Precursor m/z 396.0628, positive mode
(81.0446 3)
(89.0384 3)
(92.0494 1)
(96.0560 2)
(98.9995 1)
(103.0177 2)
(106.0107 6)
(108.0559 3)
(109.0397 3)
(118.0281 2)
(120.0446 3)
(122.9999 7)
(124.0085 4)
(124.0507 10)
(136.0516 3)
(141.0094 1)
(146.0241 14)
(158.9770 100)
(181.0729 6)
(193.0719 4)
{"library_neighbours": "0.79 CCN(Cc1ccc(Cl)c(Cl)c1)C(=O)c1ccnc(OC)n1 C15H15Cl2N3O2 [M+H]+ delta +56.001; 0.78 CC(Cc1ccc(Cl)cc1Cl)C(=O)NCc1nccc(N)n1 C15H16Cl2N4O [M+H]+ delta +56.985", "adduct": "[M+H]+", "formula": "C16H15Cl2N5O3", "fragments": "181.0729 C7H9N4O2+; 158.9770 C7H5Cl2+; 122.9999 C7H4Cl+", "rdbe": "11", "smiles": "Cn1c(=O)c2c(ncn2CC(=O)NCc2ccc(Cl)cc2Cl)n(C)c1=O", "instrument": "Bruker timsTOF Pro 2", "collision_energy": "60 eV", "ccs": "188.3"}
